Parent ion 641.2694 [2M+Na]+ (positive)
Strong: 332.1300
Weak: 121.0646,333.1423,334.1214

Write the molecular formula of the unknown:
C16H23NO3S
Which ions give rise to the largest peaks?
332.1300 C16H23NNaO3S+
Equivalents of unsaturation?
6
What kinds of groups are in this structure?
amide, methoxy, thioether, benzene ring
Annotated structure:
COc1cc2c(cc1OC)CCN(C(=O)C(C)SC)CC2
So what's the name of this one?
1-(7,8-dimethoxy-2,3,4,5-tetrahydro-1H-3-benzazepin-3-yl)-2-(methylsulfanyl)propan-1-one
MS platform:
Bruker timsTOF Pro 2
Which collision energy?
40 eV
Collision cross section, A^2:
243.1
